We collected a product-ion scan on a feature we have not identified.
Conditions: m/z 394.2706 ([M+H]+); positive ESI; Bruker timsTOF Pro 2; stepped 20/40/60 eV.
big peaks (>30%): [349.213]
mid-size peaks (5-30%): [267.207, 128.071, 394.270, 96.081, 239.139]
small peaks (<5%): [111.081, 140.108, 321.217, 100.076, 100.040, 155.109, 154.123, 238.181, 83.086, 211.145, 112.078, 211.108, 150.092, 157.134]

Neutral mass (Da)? 393.2628
Give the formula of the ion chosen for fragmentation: C21H36N3O4+
Which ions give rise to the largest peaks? 349.213 C19H29N2O4+, 267.207 C15H27N2O2+, 239.139 C12H19N2O3+, 140.108 C8H14NO+, 128.071 C6H10NO2+, 111.081 C7H11O+, 96.081 C6H10N+
Assign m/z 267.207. C15H27N2O2+
Neutral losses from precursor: C2H7N (dimethylamine or ethylamine) to 349.213
Any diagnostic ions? 100.076 = methylene-morpholinium
Chemical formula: C21H35N3O4
RDBE: 6
Detected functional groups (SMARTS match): amide, piperidine, morpholine
Resolved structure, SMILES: CCCC1CC1C(=O)N1CCOC2(CCN(C(=O)CCC(=O)NCC)CC2)C1
